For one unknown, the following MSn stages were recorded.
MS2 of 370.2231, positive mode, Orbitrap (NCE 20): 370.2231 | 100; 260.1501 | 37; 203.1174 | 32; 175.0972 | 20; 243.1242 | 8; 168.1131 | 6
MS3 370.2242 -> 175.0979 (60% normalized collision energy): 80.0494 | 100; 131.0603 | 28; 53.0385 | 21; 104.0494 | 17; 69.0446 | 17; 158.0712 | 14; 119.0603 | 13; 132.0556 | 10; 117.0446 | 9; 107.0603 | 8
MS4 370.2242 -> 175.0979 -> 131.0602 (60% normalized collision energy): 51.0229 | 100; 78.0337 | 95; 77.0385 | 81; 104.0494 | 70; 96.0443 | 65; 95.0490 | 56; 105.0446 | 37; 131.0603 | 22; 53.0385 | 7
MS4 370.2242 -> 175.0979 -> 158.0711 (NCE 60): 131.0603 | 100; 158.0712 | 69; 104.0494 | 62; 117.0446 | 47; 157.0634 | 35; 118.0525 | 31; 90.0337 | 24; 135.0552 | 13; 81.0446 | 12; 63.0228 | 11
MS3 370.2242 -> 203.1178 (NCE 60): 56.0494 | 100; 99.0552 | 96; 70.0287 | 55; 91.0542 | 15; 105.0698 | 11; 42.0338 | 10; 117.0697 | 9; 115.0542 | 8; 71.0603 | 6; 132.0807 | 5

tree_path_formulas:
C20H28N5O2+ -(C11H17NO2)-> C9H11N4+ -(CH4N2)-> C8H7N2+
C20H28N5O2+ -(C11H17NO2)-> C9H11N4+ -(H3N)-> C9H8N3+
Give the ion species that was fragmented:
[M+H]+
Best-fit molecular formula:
C20H27N5O2
SMILES:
CC(CC(=O)NCc1cccnc1-n1ccnc1)NC(=O)C1CCCCC1
